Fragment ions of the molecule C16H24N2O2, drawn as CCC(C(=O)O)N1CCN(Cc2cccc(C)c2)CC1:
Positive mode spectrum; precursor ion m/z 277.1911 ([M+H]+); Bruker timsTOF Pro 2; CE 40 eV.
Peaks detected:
+++ (30-100%) | 105.0703
++ (5-30%) | 103.0544 / 84.0683 / 79.0544 / 77.0387
+ (0-5%) | 127.1232 / 83.0605
